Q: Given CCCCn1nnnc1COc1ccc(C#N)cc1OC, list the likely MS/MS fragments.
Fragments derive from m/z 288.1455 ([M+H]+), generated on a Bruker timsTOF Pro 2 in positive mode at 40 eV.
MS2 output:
Mass	Relative intensity
147.0322	1.000
146.0245	0.289
150.0557	0.282
149.0481	0.274
162.0558	0.268
135.0322	0.186
85.0518	0.125
112.0750	0.123
CCS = 171.3
